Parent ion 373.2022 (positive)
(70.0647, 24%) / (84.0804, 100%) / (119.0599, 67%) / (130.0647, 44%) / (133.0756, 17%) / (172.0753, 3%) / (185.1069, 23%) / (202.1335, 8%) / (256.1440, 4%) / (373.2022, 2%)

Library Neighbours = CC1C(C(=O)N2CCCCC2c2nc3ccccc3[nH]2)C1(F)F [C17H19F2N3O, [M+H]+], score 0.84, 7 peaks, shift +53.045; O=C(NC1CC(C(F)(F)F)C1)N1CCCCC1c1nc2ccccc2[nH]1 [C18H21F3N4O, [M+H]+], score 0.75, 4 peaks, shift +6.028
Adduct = [M+H]+
Neutral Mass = 372.1950
Formula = C23H24N4O
Rdbe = 14
Smiles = C(=O)(CCn1ccc2ccccc21)N1CCCCC1c1nc2ccccc2[nH]1
Instrument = Orbitrap ID-X
Collision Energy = 45% (normalized)
